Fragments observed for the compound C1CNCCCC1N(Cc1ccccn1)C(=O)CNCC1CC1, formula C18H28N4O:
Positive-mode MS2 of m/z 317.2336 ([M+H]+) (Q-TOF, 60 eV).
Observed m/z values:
84.082 19 C5H10N+
91.054 4
92.050 31 C6H6N+
98.097 100 C6H12N+
109.077 8 C6H9N2+
110.084 4 C6H10N2+
121.079 4 C7H9N2+
132.043 5
135.093 5 C8H11N2+
136.100 4 C8H12N2+
147.028 4
149.072 6 C8H9N2O+
